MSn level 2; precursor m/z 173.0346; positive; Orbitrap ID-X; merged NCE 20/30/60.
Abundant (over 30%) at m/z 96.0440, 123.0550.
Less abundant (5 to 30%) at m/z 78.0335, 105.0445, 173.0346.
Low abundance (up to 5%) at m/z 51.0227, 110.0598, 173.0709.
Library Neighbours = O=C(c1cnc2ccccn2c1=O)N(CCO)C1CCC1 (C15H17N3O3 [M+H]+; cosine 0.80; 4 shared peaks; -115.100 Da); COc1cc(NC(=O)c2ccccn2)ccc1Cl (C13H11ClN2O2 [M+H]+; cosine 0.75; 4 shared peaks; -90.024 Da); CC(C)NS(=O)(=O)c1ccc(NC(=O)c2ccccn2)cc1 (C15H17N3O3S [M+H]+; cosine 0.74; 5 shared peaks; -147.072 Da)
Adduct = [M+H-H2O]+
Candidate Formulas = C9H6N2O3 (+0.2 ppm), C7H8F2N2S (+1.4 ppm), C6H10ClF3O (+3.5 ppm), C5H10F3O2P (+4.4 ppm), C4H9F3N2OS (-4.6 ppm)
Formula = C9H6N2O3
Smiles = O=C(O)c1cnc2ccccn2c1=O
Name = 4-Oxo-4H-pyrido[1,2-a]pyrimidine-3-carboxylic acid
